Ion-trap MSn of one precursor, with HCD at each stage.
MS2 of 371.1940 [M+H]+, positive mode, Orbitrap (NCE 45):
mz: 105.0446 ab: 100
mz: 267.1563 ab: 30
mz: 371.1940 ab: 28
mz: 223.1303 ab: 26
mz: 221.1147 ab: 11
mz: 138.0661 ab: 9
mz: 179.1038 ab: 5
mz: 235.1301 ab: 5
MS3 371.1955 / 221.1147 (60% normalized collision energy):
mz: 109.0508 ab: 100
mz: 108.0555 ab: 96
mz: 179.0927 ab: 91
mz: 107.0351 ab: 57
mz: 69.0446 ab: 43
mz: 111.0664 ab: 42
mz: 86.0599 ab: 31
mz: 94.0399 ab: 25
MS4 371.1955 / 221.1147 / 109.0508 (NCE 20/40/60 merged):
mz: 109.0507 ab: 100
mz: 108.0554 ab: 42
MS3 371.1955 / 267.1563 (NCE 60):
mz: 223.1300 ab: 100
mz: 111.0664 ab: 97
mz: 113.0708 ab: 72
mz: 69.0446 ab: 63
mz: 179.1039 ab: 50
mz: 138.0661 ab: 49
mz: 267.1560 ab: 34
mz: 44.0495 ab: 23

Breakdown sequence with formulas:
C17H23N8O2+, minus C8H10N2O gives C9H13N6O+
C17H23N8O2+, minus C6H4N2 gives C11H19N6O2+
{"formula": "C17H22N8O2", "smiles": "C(=NNc1nc(N2CCOCC2)nc(N2CCOCC2)n1)c1ccccn1", "name": "2,4-di(morpholin-4-yl)-6-((2E)-2-(pyridin-2-ylmethylidene)hydrazinyl)-1,3,5-triazine"}
